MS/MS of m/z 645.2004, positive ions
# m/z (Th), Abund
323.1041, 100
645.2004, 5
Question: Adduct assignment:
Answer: [2M+H]+
Question: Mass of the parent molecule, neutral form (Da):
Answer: 322.0965
Question: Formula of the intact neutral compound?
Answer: C15H15FN2O5
Question: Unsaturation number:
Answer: 9
Question: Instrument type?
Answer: Bruker timsTOF Pro 2
Question: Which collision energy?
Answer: 20 eV
Question: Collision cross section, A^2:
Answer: 227.7
